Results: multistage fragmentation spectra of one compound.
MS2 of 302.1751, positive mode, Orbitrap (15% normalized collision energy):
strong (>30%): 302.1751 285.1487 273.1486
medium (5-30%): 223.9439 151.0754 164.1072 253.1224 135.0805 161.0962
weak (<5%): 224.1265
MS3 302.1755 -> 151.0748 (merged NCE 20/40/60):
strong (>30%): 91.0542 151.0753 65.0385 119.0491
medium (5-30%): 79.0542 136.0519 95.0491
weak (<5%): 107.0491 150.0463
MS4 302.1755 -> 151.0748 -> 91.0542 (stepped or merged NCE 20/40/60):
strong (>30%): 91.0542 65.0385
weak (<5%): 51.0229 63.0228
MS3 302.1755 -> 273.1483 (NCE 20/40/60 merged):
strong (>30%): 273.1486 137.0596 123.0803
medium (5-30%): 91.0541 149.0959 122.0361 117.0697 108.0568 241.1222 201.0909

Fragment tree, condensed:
C18H24NO3+ -(C9H13NO)-> C9H11O2+ -(C2H4O2)-> C7H7+
C18H24NO3+ -(CH3N)-> C17H21O3+
{"adduct": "[M+H]+", "formula": "C18H23NO3", "smiles": "COC1=CCC2=C(CCNC2Cc2ccc(O)c(OC)c2)C1"}
